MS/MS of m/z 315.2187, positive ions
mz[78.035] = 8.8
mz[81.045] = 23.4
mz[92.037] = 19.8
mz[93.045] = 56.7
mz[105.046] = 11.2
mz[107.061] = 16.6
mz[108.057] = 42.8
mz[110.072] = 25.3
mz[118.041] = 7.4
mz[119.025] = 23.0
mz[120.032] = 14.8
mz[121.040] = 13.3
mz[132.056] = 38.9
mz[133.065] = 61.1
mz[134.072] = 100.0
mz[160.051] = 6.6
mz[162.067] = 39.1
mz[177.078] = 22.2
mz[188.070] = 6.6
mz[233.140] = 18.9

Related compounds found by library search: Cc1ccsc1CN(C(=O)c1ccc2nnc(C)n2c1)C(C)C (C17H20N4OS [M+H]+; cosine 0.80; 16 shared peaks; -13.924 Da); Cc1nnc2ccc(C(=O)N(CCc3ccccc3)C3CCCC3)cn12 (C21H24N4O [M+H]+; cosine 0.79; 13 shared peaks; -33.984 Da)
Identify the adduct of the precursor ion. [M+H]+
Possible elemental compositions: C10H28ClFN8 (+1.5 ppm), C18H26N4O (+2.4 ppm), C8H27FN10S (-3.4 ppm); 13 CHNOPSFCl formulas within 10 ppm
Which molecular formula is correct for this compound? C18H26N4O
What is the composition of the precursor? C18H27N4O+
Identify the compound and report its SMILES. Cc1nnc2ccc(C(=O)N(CC(C)C)C3CCCCC3)cn12
Which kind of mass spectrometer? Bruker timsTOF Pro 2
Which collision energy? 60 eV
CCS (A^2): 183.8
